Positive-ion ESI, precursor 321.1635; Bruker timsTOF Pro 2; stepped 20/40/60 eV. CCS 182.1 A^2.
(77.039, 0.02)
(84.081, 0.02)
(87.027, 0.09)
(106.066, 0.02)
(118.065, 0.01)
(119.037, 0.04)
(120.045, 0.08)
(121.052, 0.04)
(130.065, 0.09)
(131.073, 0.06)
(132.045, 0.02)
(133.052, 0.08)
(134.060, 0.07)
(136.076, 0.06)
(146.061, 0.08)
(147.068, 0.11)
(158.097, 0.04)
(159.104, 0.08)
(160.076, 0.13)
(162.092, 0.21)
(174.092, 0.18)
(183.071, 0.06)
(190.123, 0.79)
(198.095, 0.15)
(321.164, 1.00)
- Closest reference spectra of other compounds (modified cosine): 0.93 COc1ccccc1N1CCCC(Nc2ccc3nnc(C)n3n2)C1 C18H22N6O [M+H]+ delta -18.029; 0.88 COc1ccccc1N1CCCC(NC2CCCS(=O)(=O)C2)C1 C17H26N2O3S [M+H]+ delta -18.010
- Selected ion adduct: [M+H]+
- Exact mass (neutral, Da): 320.1558
- What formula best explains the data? C17H24N2O2S
- Proposed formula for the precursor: C17H25N2O2S+
- Note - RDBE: 7
- Compound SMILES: C1C(NC(=O)C2(SC)CC2)CCCN1c1ccccc1OC
